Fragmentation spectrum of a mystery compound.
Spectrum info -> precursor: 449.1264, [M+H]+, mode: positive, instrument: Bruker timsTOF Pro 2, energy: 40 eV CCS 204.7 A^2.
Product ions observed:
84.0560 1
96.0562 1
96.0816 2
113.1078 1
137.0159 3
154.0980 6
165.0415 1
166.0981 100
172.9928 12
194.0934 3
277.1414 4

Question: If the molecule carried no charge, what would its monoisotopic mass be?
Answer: 448.1181
Question: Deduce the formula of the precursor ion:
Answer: C20H23Cl2N6O2+
Question: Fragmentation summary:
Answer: 277.1414 C12H17N6O2+, 172.9928 C8H7Cl2+, 166.0981 C8H12N3O+, 154.0980 C7H12N3O+
Question: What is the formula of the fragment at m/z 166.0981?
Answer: C8H12N3O+
Question: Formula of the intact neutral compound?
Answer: C20H22Cl2N6O2
Question: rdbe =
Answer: 12
Question: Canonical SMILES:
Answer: C1CCCc2nn(CC(=O)Nc3ccnn3C(C)c3cc(Cl)ccc3Cl)c(=O)n2C1
